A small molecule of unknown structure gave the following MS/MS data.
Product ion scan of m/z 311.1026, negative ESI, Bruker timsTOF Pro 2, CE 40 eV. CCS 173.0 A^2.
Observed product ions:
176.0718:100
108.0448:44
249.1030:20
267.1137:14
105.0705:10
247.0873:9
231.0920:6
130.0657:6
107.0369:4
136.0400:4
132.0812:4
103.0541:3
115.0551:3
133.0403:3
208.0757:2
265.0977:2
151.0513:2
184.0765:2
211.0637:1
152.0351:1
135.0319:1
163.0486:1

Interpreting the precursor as [M-H]- gives M = 311.1026 + 1.0073, i.e. 312.1099 Da.
Formula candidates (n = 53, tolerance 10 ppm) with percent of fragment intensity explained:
C11H17N6O3P -0.3 ppm, 96%
C17H16N2O4 -3.6 ppm, 98%
C8H18FN6O4P -4.0 ppm, 96%
Fragment-based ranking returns C17H16N2O4; error = -3.6 ppm, RDBE = 11.
Observed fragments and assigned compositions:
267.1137 C16H15N2O2-, loss of carbon dioxide (CO2)
249.1030 C16H13N2O-, loss of CH2O3
247.0873 C16H11N2O-, loss of CH4O3
176.0718 C10H10NO2-, loss of C7H5NO2
136.0400 C7H6NO2-, loss of C10H9NO2
132.0812 C9H10N-, loss of C8H5NO4
130.0657 C9H8N-, loss of C8H7NO4
108.0448 C6H6NO-, loss of C11H9NO3
105.0705 C8H9-, loss of C9H6N2O4
Match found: C17H16N2O4 / Cc1ccc(C(=O)N2Cc3ccccc3CC2C(=O)O)c(=O)[nH]1
